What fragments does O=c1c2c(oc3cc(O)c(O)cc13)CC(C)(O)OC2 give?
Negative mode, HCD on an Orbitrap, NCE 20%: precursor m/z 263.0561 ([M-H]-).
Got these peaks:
263.054[100] C13H11O6-,
203.034[28] C11H7O4-,
245.044[4] C13H9O5-,
233.044[3] C12H9O5-
